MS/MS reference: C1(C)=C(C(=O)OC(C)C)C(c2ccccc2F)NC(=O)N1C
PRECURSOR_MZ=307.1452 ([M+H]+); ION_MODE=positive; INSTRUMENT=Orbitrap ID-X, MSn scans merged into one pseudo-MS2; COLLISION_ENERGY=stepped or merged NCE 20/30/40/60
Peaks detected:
30-100%	56.049 / 222.092 [C12H13FNO2+] / 307.144 [C16H20FN2O3+]
5-30%	75.023 [C6H3+] / 98.060 [C5H8NO+] / 123.035 / 142.050 [C6H8NO3+] / 147.060 [C10H8F+] / 150.035 [C8H5FNO+] / 204.082 [C12H11FNO+] / 264.139 [C15H19FNO2+] / 265.098 [C13H14FN2O3+]
0-5%	113.040 / 115.054 / 122.040 [C7H5FN+] / 149.040 / 171.044 [C11H7O2+] / 199.075 [C13H11O2+]
